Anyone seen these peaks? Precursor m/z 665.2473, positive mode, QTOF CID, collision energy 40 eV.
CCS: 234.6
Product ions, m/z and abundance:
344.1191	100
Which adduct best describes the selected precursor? [2M+Na]+. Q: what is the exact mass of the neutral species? 321.1289. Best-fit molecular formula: C16H17F2N3O2.
